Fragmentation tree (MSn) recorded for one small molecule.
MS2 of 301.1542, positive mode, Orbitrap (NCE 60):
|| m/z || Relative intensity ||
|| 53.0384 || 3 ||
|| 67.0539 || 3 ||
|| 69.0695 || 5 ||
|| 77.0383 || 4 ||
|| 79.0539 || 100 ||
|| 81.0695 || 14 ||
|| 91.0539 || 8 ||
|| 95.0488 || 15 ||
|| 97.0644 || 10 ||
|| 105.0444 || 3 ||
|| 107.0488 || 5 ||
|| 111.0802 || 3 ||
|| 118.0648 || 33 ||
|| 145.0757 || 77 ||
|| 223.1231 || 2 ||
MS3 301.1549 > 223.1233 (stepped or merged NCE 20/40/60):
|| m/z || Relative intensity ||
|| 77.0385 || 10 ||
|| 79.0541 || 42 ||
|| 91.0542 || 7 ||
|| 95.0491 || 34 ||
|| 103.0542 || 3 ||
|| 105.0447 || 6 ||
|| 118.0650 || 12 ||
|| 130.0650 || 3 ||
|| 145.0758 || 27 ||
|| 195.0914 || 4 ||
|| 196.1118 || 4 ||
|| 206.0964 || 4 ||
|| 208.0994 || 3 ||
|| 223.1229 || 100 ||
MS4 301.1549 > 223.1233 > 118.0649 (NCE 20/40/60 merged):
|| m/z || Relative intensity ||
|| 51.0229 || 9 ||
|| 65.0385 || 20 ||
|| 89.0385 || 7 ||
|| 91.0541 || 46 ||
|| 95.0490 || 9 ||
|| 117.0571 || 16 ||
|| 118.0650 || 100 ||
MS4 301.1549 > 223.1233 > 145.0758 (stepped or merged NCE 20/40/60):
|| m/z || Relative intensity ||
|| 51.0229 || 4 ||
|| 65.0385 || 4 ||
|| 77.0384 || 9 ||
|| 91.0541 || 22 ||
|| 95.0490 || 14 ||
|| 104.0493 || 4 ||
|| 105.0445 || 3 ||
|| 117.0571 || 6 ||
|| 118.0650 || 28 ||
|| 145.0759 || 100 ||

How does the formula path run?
C17H21N2O3+ -(C2H6O3)-> C15H15N2+ -(C6H6)-> C9H9N2+
Adduct	[M+H]+
Formula	C17H20N2O3
Smiles	c1ccccc1-c1cnn(C2(C(=O)O)CCC(OC)CC2)c1
